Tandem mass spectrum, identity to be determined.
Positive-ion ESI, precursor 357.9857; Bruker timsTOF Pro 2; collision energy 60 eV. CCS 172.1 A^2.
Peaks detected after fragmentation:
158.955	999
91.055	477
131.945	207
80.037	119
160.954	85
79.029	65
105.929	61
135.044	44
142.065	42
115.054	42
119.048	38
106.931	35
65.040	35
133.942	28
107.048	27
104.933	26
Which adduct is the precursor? [M+H]+. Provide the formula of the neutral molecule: C12H12BrN3O3S. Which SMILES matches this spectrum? O=S(=O)(NCc1[nH]ncc1Br)c1cccc2c1OCC2.
